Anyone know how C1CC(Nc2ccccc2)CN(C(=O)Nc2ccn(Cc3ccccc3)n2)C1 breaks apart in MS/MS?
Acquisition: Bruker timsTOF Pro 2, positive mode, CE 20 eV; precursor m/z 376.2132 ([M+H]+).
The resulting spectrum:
strong (>30%): 200.0823 [C11H10N3O+] 177.1390 [C11H17N2+] 84.0810 [C5H10N+]
medium (5-30%): 376.2130 [C22H26N5O+] 91.0545 [C7H7+]
weak (<5%): 203.1182 [C12H15N2O+] 174.1036 [C10H12N3+]
